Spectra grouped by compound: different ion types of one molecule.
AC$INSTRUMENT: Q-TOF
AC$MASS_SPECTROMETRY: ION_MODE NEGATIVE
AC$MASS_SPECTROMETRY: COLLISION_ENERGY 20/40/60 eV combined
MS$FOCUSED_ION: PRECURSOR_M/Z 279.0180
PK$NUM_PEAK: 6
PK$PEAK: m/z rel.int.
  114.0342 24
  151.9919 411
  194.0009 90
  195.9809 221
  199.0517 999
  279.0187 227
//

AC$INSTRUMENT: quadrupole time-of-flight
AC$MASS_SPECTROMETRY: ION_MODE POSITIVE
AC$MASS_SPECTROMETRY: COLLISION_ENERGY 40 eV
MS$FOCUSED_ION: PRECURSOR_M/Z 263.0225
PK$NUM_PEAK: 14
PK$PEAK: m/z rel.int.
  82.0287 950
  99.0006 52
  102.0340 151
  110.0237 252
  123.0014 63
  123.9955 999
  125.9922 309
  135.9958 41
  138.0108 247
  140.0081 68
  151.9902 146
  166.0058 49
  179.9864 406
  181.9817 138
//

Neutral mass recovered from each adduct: 280.0253 from 279.0180 as [M-H]-; 280.0258 from 263.0225 as [M+H-H2O]+.
{"formula": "C12H9ClN2O4", "fragments": "from the [M+H-H2O]+ precursor, 179.9864 C8H3ClNO2+, 138.0108 C7H5ClN+, 123.9955 C6H3ClN+, 110.0237 C5H4NO2+, 82.0287 C4H4NO+", "smiles": "Cc1cc(C(=O)Nc2ccc(Cl)c(C(=O)O)c2)on1", "name": "2-chloro-5-(3-methyl-1,2-oxazole-5-amido)benzoic acid"}
